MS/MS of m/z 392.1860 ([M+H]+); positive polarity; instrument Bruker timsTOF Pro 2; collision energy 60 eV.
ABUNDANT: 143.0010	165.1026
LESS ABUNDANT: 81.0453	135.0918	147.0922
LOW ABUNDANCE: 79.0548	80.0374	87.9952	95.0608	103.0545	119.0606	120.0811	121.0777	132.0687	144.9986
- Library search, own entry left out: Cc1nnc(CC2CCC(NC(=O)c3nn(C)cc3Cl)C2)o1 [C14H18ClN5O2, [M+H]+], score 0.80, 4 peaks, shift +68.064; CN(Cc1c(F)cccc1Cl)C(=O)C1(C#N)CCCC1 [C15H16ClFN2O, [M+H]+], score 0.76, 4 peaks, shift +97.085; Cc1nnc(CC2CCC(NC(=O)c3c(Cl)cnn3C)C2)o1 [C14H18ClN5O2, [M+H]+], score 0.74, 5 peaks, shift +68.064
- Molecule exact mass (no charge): 391.1775
- Formula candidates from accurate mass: C19H26ClN5O2 (+3.1 ppm), C14H23F6N5O (-5.0 ppm), C16H26FN3O7 (+8.3 ppm), C19H23F2N5O2 (-8.3 ppm); 85 CHNOPSFCl formulas within 10 ppm
- Which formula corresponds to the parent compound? C19H26ClN5O2
- Interpreted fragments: 165.1026 C9H13N2O+, 143.0010 C5H4ClN2O+, 81.0453 C4H5N2+
- Name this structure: 1-(1-tert-butyl-1H-pyrazol-4-yl)-2-(4-chloro-1-methyl-1H-pyrazole-3-carbonyl)-7-oxa-2-azaspiro[3.5]nonane
- Putative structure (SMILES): Cn1cc(Cl)c(C(=O)N2CC3(CCOCC3)C2c2cnn(C(C)(C)C)c2)n1
